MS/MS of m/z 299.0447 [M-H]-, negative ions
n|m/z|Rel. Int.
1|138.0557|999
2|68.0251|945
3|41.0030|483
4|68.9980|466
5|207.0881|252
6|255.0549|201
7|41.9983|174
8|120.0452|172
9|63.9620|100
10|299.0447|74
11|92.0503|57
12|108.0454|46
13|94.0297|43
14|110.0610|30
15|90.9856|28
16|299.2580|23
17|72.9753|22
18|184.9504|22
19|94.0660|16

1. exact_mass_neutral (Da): 300.0528
2. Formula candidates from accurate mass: C13H17ClN2S2 (-0.6 ppm), C10H12N4O5S (-2.9 ppm), C16H7F3N2O (+3.1 ppm), C16H10F2N2S (-4.3 ppm); 32 CHNOPSFCl formulas within 5 ppm
3. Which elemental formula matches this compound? C10H12N4O5S
4. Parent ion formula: C10H11N4O5S-
5. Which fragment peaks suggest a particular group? 41.9983 = cyanate
6. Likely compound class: Organic acids and derivatives > Carboxylic acids and derivatives > Amino acids, peptides, and analogues
7. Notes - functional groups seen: carboxylic acid, lactam, sulfone
8. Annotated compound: Tazobactam
9. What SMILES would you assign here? CC1(Cn2ccnn2)C(C(=O)O)N2C(=O)CC2S1(=O)=O
10. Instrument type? Orbitrap ID-X, MSn scans merged into one pseudo-MS2
11. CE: stepped or merged NCE 15/20/40/60
